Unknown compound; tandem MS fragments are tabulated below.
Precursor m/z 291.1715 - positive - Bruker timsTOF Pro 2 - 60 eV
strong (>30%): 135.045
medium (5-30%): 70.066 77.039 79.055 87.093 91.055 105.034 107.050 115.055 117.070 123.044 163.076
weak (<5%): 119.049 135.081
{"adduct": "[M+H]+", "formula": "C16H22N2O3", "smiles": "NC1CCN(C(=O)CCc2ccc3c(c2)OCCCO3)C1"}
